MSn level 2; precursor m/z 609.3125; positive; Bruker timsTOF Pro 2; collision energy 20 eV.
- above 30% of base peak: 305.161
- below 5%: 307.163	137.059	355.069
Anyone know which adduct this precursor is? [2M+H]+. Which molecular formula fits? C15H20N4O3. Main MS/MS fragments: 305.161 C15H21N4O3+. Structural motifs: amide; alcohol; pyrrolidine; furan. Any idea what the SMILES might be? CCc1oc(C(=O)N2CCC(O)(Cn3ccnn3)C2)cc1C.
